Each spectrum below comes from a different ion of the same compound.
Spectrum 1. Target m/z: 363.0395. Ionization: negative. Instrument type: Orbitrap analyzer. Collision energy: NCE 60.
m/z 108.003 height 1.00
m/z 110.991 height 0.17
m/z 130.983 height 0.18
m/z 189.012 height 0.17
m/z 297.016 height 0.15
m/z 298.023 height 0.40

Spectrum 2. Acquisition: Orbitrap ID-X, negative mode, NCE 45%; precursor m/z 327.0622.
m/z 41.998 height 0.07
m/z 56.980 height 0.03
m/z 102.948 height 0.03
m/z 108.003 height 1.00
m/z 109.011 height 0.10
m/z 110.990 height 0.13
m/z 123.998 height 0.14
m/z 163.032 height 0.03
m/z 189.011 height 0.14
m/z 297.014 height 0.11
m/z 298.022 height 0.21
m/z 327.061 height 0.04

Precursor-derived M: 328.0701 from 363.0395 as [M+Cl]-; 328.0695 from 327.0622 as [M-H]-.
FORMULA	C17H16N2OS2
FRAGMENTS	from the [M-H]- precursor, 298.022 C15H10N2OS2-, 297.014 C15H9N2OS2-, 189.011 C9H5N2OS-, 109.011 C6H5S-, 108.003 C6H4S-
SMILES	CCSc1cccc(C(=O)Nc2ccc3nc(C)sc3c2)c1
